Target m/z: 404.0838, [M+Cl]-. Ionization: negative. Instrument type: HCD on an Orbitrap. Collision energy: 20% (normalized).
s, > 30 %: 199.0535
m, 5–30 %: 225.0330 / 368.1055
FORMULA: C19H19N3O3S
RDBE: 12
NAME: N-ethyl-4-[(naphthalen-1-ylcarbamoyl)amino]benzenesulfonamide
SMILES: CCNS(=O)(=O)c1ccc(NC(=O)Nc2cccc3ccccc23)cc1
